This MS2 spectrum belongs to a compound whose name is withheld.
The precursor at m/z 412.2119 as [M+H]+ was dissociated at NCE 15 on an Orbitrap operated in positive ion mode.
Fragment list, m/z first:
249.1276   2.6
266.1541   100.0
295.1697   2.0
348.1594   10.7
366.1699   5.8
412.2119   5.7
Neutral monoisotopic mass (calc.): 411.2046
The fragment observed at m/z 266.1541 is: C18H20NO+
Formula: C24H29NO5
Connectivity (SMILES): CCOC(=O)C(C)CC(Cc1ccc(-c2ccccc2)cc1)NC(=O)CCC(=O)O
Exam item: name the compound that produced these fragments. Sacubitril
